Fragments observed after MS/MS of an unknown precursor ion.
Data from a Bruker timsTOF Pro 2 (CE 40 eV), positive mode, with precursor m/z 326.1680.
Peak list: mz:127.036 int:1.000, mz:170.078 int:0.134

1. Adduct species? [M+H]+
2. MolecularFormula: C16H21F2N3O2
3. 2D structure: Fc1cc(F)ccc1CN(C)CC(=O)N1CCCC(C(N)=O)C1
